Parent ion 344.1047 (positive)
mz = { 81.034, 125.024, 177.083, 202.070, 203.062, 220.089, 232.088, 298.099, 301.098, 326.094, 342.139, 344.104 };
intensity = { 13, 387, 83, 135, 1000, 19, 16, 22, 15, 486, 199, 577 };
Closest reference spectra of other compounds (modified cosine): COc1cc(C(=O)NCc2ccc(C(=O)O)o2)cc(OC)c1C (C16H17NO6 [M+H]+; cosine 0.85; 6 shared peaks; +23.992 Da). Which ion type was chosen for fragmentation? [M+H]+. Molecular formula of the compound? C17H14FN3O4. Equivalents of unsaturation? 12. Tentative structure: Cc1c(C(=O)NCc2ccc(C(=O)O)o2)cnn1-c1ccc(F)cc1. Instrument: Bruker timsTOF Pro 2. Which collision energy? 20 eV. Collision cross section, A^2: 179.5.
